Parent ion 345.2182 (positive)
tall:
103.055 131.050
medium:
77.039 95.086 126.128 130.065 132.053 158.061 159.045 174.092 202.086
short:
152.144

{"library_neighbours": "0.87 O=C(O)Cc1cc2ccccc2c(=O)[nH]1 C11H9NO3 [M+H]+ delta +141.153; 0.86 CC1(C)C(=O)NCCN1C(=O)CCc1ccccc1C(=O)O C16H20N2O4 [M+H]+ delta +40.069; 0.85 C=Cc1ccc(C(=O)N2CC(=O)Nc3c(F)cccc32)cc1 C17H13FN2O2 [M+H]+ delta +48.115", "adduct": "[M+H]+", "neutral_mass": "344.2100", "formula": "C20H28N2O3", "fragments": "159.045 C10H7O2+; 158.061 C10H8NO+; 131.050 C9H7O+; 130.065 C9H8N+; 126.128 C8H16N+; 103.055 C8H7+; 95.086 C7H11+; 77.039 C6H5+", "diagnostic_ions": "77.039 = phenyl", "smiles": "CN1CCN(C(=O)CCc2ccccc2C(=O)O)C2(CCCCC2)C1", "instrument": "Bruker timsTOF Pro 2", "collision_energy": "60 eV"}
